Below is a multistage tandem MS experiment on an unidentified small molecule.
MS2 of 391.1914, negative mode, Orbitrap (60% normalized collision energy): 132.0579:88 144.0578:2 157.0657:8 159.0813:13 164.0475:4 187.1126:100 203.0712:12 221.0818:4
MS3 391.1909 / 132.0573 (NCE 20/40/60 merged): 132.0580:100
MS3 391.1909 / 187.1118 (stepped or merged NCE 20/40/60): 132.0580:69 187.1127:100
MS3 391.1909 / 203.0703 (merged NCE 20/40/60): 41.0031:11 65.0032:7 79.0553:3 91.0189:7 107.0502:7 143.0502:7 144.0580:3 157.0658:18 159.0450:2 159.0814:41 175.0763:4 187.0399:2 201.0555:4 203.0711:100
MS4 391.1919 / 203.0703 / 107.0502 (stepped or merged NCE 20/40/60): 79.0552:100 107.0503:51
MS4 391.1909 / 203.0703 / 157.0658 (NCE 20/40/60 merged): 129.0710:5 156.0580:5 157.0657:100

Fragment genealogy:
C25H27O4-, minus C16H19O3 gives C9H8O-
C25H27O4-, minus C12H12O3 gives C13H15O-
C25H27O4-, minus C13H16O gives C12H11O3-, minus C5H4O2 gives C7H7O-
C25H27O4-, minus C13H16O gives C12H11O3-, minus CH2O2 gives C11H9O-
adduct	[M-H]-
formula	C25H28O4
class	Phenylpropanoids and polyketides > Flavonoids
name	Glabrol
smiles	C(C=C(C)C)c1c(O)ccc2c1OC(c1ccc(O)c(CC=C(C)C)c1)CC2=O
